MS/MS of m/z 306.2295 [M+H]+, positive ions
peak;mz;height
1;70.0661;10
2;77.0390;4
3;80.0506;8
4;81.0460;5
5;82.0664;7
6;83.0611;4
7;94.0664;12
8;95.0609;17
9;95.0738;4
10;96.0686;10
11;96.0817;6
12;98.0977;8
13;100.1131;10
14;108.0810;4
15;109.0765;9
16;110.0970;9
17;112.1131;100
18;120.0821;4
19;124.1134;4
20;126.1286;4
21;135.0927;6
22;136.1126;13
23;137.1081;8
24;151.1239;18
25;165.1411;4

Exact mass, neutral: 305.2216
Molecular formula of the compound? C16H27N5O
Parent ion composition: C16H28N5O+
Main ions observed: 112.1131 C7H14N+; 100.1131 C6H14N+; 94.0664 C6H8N+
Identify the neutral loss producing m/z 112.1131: C9H14N4O
Functional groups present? amide; tertiary amine; piperidine
What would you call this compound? N-(cyclobutylmethyl)-2-{4-[(4-methylpiperidin-1-yl)methyl]-1H-1,2,3-triazol-1-yl}acetamide
Annotation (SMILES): CC1CCN(Cc2cn(CC(=O)NCC3CCC3)nn2)CC1
Instrument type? Bruker timsTOF Pro 2
Which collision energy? 60 eV
Collision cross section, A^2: 186.2
